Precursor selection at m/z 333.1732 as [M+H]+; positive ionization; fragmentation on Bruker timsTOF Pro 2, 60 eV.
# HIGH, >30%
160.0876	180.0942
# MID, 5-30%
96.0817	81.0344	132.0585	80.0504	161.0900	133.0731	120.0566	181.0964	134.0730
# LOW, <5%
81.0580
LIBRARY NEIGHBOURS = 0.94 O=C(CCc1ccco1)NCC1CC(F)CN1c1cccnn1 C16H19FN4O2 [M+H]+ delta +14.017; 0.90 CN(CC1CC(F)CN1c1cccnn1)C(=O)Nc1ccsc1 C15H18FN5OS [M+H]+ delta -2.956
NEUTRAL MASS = 332.1649
FORMULA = C17H21FN4O2
PRECURSOR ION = C17H22FN4O2+
SMILES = CN(CC1CC(F)CN1c1cccnn1)C(=O)CCc1ccco1
NAME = N-{[(2S,4S)-4-fluoro-1-(pyridazin-3-yl)pyrrolidin-2-yl]methyl}-3-(furan-2-yl)-N-methylpropanamide
